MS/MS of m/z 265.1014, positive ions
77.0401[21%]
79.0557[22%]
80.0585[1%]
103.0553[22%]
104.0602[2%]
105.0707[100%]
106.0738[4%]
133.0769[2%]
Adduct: [M+H]+
Candidate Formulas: C13H16N2O2S (+3.3 ppm), C15H17ClO2 (+9.1 ppm), C10H20N2O2S2 (-9.5 ppm); 25 CHNOPSFCl formulas within 10 ppm
Formula: C13H16N2O2S
Smiles: CCc1nccn1S(=O)(=O)c1ccc(C)c(C)c1
Name: 1-(3,4-dimethylbenzenesulfonyl)-2-ethyl-1H-imidazole
Instrument: Bruker timsTOF Pro 2
Collision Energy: 40 eV
Ccs: 158.1
